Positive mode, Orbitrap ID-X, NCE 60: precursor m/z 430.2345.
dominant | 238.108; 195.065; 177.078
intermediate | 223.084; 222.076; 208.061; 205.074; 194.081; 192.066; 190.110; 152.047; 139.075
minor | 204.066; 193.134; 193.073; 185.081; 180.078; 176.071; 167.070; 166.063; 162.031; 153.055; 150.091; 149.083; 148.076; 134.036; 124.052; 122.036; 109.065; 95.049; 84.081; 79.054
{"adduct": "[M+H]+", "formula": "C23H31N3O5", "smiles": "COc1ccccc1N1CCN(CCNC(=O)c2cc(OC)c(OC)c(OC)c2)CC1"}
